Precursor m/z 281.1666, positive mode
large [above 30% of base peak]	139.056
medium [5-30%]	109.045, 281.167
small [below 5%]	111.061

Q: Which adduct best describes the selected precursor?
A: [M+H]+
Q: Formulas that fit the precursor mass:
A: C15H21FN2O2 (+2.2 ppm), C14H26ClFO2 (-4.3 ppm), C15H24N2OS (-5.7 ppm), C8H18F2N8O (+7.7 ppm); 13 CHNOPSFCl formulas within 10 ppm
Q: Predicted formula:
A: C15H21FN2O2
Q: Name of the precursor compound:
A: 1-(4-{[(5-fluoro-2-methoxyphenyl)methyl]amino}piperidin-1-yl)ethan-1-one
Q: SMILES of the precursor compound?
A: COc1ccc(F)cc1CNC1CCN(C(C)=O)CC1
Q: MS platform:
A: Bruker timsTOF Pro 2
Q: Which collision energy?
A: 20 eV
Q: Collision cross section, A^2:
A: 165.1
